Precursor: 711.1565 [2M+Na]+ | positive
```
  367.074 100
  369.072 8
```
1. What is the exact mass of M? 344.0831
2. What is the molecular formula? C17H16N2O4S
3. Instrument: Bruker timsTOF Pro 2
4. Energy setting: 20 eV
5. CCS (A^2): 259.5
